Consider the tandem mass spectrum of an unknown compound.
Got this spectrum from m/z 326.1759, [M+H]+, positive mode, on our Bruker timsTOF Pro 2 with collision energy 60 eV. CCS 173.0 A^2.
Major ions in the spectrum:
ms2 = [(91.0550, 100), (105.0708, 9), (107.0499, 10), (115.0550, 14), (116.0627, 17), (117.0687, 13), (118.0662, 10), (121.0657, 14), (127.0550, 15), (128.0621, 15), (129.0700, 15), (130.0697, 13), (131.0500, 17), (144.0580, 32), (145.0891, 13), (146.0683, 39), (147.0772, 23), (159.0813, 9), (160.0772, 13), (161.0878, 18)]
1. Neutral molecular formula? C20H23NO3
2. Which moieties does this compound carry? amide, methoxy, benzene ring
3. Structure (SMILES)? COc1ccc2c(c1)CCN(C(=O)C(OC)c1ccccc1)CC2
